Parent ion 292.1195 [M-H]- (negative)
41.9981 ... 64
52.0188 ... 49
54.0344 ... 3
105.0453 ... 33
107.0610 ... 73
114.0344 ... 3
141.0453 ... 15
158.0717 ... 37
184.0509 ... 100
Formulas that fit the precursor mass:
C15H19NO5 (+1.5 ppm), C8H16F5N5O (-2.5 ppm), C16H15N5O (-3.0 ppm); 11 CHNOPSFCl formulas within 5 ppm
Based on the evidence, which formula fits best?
C16H15N5O
Give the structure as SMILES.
O=C(Nc1cccc(-c2ccn[nH]2)c1)c1n[nH]c2c1CCC2
Instrument:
Orbitrap ID-X
Collision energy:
60% (normalized)
